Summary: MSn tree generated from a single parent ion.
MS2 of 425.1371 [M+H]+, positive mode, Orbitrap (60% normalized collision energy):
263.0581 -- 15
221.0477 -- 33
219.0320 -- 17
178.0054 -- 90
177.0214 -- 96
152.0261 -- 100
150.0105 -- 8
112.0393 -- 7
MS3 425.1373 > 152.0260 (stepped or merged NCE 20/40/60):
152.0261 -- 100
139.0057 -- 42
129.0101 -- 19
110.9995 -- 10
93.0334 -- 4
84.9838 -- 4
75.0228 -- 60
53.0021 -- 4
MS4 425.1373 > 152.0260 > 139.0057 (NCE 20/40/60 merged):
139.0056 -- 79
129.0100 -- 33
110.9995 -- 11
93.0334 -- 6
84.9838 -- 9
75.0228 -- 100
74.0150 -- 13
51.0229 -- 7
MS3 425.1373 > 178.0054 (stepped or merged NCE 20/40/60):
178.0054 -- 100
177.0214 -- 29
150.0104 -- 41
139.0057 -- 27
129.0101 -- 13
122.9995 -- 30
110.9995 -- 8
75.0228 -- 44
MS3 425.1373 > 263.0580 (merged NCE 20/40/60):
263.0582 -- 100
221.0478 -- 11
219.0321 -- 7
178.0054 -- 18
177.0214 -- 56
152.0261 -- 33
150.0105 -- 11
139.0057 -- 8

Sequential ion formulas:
C22H22ClN4O3+ -(C14H15N3O3)-> C8H7ClN+
C22H22ClN4O3+ -(C13H17N3O2)-> C9H5ClNO+
C22H22ClN4O3+ -(C9H10N2O)-> C13H12ClN2O2+
Best-fit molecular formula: C22H21ClN4O3. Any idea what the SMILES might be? o1nc(-c2ccccc2Cl)c(C(=O)NCCn2nc(C)c(-c3ccco3)c2C)c1C.
